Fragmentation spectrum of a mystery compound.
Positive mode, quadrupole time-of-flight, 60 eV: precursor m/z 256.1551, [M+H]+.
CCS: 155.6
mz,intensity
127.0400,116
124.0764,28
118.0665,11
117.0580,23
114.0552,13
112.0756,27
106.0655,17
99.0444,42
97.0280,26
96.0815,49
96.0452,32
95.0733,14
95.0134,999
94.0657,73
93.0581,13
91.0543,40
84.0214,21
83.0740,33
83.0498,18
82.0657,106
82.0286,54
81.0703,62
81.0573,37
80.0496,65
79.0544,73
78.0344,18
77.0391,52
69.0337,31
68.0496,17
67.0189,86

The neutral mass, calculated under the [M+H]+ assumption, is 256.1551 - 1.0073 = 255.1478 Da.
Even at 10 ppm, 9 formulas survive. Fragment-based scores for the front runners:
C14H17N5 -2.2 ppm, 45%
C13H21NO4 +3.0 ppm, 98%
C11H18FN5O -6.7 ppm, 95%
C13H22ClN3 -9.4 ppm, 37%
Of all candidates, C13H21NO4 explains the product ions best (+3.0 ppm, RDBE 4).
Main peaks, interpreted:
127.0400 C6H7O3+, loss of C7H15NO
95.0134 C5H3O2+, loss of C8H19NO2
94.0657 C6H8N+, loss of C7H14O4
82.0657 C5H8N+, loss of C8H14O4
82.0286 C4H4NO+, loss of C9H18O3
81.0703 C6H9+, loss of C7H13NO4
80.0496 C5H6N+, loss of C8H16O4
79.0544 C6H7+, loss of C7H15NO4
67.0189 C4H3O+, loss of C9H19NO3
Observed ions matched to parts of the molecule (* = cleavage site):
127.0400 *C(=O)C1(C(=O)OC)CC1
95.0134 *C(=O)C1(C(*)=O)CC1
94.0657 *C1CN(*)CCC1C
Verdict: methyl 1-(3-methoxy-4-methylpiperidine-1-carbonyl)cyclopropane-1-carboxylate, formula C13H21NO4, SMILES O=C(OC)C1(C(=O)N2CCC(C)C(OC)C2)CC1.
